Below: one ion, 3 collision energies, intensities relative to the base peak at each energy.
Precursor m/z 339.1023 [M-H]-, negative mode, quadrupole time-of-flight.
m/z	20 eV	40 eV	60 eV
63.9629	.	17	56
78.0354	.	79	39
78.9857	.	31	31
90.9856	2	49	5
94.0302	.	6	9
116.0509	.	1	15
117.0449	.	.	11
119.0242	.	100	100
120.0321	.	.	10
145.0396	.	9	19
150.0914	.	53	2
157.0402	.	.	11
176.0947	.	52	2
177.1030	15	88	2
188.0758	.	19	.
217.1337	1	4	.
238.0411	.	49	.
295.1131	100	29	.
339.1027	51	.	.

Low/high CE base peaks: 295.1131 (C14H19N2O3S-) / 119.0242 (C6H3N2O-).
Determine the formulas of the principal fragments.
295.1131 C14H19N2O3S-; 238.0411 C10H10N2O3S-; 188.0758 C8H14NO2S-; 177.1030 C10H13N2O-; 157.0402 C9H5N2O-; 145.0396 C8H5N2O-; 119.0242 C6H3N2O-; 90.9856 C2H3O2S-
What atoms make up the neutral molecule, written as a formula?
C15H20N2O5S
Annotated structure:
CCCCN(C(=O)c1ccc(C(=O)O)nc1)C1CCS(=O)(=O)C1
